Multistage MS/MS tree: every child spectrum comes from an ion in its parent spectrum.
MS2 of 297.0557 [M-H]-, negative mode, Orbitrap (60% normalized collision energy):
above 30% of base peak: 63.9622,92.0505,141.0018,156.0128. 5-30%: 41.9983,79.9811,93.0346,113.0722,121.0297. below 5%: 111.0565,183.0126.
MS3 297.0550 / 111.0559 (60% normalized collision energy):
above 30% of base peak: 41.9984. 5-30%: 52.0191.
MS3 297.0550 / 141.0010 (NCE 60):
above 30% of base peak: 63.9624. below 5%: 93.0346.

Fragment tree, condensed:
C12H13N2O5S-, minus C7H6O4S gives C5H7N2O-
C12H13N2O5S-, minus C6H8N2O3 gives C6H5O2S-
Which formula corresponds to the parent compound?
C12H14N2O5S
Resolved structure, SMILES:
O=C(CNS(=O)(=O)c1ccc(C(=O)O)cc1)NC1CC1
